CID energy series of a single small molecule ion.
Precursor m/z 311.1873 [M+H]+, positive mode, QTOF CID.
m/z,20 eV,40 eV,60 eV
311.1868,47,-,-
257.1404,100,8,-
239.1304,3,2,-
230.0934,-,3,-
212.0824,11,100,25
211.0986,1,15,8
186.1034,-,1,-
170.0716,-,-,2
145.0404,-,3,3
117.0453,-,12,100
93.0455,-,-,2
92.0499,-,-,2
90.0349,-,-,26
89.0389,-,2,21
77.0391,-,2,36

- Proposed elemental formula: C18H22N4O
- SMILES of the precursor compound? CCN(CC1CC1)C(=O)c1nc(C2CC2)n(-c2ccccc2)n1
